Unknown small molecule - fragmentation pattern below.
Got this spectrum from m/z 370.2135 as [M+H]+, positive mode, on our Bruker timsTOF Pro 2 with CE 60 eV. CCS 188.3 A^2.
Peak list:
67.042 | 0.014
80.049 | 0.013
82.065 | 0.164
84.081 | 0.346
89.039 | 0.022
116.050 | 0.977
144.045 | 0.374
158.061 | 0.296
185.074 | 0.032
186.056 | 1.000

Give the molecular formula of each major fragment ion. 186.056 C11H8NO2+, 158.061 C10H8NO+, 144.045 C9H6NO+, 116.050 C8H6N+, 84.081 C5H10N+, 82.065 C5H8N+. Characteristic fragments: 84.081 = tetrahydropyridinium (piperidine type). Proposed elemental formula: C21H27N3O3. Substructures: amide; benzene ring; piperidine. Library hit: N-[1-(2,2-dimethylpropanoyl)piperidin-4-yl]-5-methyl-2-phenyl-1,3-oxazole-4-carboxamide. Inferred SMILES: Cc1oc(-c2ccccc2)nc1C(=O)NC1CCN(C(=O)C(C)(C)C)CC1.
